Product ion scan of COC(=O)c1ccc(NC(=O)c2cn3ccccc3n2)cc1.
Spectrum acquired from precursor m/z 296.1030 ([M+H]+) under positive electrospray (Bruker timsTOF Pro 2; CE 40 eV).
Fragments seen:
> 81.0707 0.03
> 90.0345 0.07 "C6H4N+"
> 112.1125 0.06
> 117.0456 0.34 "C7H5N2+"
> 145.0406 1.00 "C8H5N2O+"
> 278.0935 0.03 "C16H12N3O2+"
Collision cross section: 171.2
